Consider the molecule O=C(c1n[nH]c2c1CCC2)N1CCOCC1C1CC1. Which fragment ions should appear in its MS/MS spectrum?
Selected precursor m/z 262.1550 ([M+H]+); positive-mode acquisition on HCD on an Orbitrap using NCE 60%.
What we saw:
>30% at m/z 153.0660	134.0714 [C7H8N3+].
5-30% at m/z 178.0979 [C9H12N3O+]	135.0554 [C7H7N2O+]	106.0400 [C5H4N3+]	95.0492 [C6H7O+]	45.0335 [C2H5O+].
<5% at m/z 124.0506 [C5H6N3O+]	79.0542 [C6H7+].
